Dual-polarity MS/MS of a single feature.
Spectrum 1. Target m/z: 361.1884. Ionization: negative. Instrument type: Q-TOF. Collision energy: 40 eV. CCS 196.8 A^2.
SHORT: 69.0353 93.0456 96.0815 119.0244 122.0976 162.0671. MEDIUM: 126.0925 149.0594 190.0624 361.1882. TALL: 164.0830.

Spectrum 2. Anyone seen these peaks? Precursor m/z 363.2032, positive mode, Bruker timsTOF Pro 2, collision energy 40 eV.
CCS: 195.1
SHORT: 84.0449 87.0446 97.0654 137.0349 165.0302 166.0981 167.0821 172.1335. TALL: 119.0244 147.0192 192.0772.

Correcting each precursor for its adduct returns 362.1957 from 361.1884 as [M-H]-, 362.1959 from 363.2032 as [M+H]+.
- Neutral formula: C18H26N4O4
- Fragment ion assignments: from the [M-H]- precursor, 190.0624 C9H8N3O2-, 164.0830 C8H10N3O-, 149.0594 C9H9O2-, 126.0925 C7H12NO-
- Which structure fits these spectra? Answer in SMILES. CC1CN(C(=O)Nc2ccnc(C(=O)N(C)C)c2)CC2(CCOCC2)O1
